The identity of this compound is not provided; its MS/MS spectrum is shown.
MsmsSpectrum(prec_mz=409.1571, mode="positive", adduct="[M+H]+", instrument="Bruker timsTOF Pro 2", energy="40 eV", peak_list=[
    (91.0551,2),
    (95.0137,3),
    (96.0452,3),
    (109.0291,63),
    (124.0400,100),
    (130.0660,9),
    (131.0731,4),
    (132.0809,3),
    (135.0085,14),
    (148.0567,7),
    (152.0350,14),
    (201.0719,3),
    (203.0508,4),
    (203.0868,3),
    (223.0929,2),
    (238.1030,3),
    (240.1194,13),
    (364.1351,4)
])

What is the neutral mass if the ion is [M+H]+? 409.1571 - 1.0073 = 408.1498 Da.
Mass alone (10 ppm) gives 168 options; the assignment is C23H21FN2O4, error +3.2 ppm, RDBE 14.
What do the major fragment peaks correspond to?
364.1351 C22H19FNO3+, loss of formamide (or NH3 + CO) (CH3NO)
240.1194 C16H15FN+, loss of C7H7NO4
148.0567 C9H7FN+, loss of C14H15NO4
131.0731 C9H9N+, loss of C14H13FNO4
Fragment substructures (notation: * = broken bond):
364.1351 *Cc1occc1C(=O)N1CC(c2ccccc2)OC(c2ccc(F)cc2)C1
Annotation: NC(=O)Cc1occc1C(=O)N1CC(c2ccccc2)OC(c2ccc(F)cc2)C1, C23H21FN2O4
Heads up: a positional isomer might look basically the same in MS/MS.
